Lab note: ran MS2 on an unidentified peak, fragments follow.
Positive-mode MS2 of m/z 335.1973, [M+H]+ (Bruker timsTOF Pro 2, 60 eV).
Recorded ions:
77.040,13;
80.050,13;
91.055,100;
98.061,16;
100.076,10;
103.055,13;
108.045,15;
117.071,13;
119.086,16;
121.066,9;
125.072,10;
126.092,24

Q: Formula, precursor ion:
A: C18H27N2O4+
Q: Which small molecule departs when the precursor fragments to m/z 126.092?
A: C11H15NO3
Q: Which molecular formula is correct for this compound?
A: C18H26N2O4
Q: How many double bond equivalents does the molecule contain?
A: 7
Q: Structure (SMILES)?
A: CC(Oc1cccc(C(C)C)c1)C(=O)N1CCC(O)(C(N)=O)CC1
